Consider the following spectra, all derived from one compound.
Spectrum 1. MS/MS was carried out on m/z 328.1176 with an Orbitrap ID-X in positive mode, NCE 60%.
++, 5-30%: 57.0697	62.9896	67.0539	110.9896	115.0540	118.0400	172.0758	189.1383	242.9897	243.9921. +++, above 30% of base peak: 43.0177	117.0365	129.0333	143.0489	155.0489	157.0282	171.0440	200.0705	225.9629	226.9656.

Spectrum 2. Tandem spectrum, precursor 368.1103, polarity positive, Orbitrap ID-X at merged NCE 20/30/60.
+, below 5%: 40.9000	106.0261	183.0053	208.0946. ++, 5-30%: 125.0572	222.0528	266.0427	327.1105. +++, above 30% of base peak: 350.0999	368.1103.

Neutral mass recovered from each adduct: 345.1209 from 328.1176 as [M+H-H2O]+, 345.1211 from 368.1103 as [M+Na]+.
FORMULA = C18H19NO6
FRAGMENTS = from the [M+Na]+ precursor, 350.0999 C18H17NNaO5+; 327.1105 C18H17NO5+; 266.0427 C13H9NNaO4+; 222.0528 C12H9NNaO2+; 125.0572 C5H10NaO2+
SMILES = CC1=C(C(=O)OCC2CCCO2)C2(O)C(=O)c3ccccc3C2(O)N1
